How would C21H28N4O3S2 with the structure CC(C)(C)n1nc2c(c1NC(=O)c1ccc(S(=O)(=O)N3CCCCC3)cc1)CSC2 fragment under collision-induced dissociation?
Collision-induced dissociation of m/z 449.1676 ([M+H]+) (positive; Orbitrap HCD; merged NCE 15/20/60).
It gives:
(83.073,2%)[C5H9N+]  (84.081,15%)[C5H10N+]  (85.088,2%)[C5H11N+]  (105.033,9%)[C7H5O+]  (188.107,45%)  (200.082,3%)  (226.044,3%)[C12H8N3S+]  (228.059,2%)[C12H10N3S+]  (252.069,22%)[C12H14NO3S+]  (375.094,9%)[C17H19N4O2S2+]  (393.105,100%)[C17H21N4O3S2+]  (449.164,3%)
